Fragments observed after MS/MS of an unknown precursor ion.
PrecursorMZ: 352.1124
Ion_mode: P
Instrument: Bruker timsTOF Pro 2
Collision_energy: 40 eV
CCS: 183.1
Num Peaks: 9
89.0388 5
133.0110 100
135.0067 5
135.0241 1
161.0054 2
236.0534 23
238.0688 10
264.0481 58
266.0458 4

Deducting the [M+H]+ adduct from the precursor gives 352.1124 - 1.0073 = 351.1051 Da.
For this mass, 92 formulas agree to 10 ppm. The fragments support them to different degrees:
C13H16F3N3O5 +2.6 ppm, 98%
C19H17N3O2S +2.8 ppm, 98%
C11H13N9O5 +3.3 ppm, 98%
C9H15F2N9O2S +3.9 ppm, 98%
C19H17N3O2S and C11H13N9O5 tie on the fragments. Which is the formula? C19H17N3O2S (+2.8 ppm, RDBE 13).
Sub-formulas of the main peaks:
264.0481 C16H10NOS+, loss of C3H8N2O
238.0688 C15H12NS+, loss of C4H6N2O2
236.0534 C15H10NS+, loss of C4H8N2O2
Matched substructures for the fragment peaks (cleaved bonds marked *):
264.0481 *C(=O)c1sc(-c2ccccc2)nc1-c1ccccc1
238.0688 *c1sc(-c2ccccc2)nc1-c1ccccc1
236.0534 *c1sc(-c2ccccc2)nc1-c1ccccc1
Matched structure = 2-[1-(2,4-diphenyl-1,3-thiazol-5-yl)-N-methylformamido]acetamide, C19H17N3O2S, c1cccc(-c2nc(-c3ccccc3)c(C(=O)N(C)CC(N)=O)s2)c1
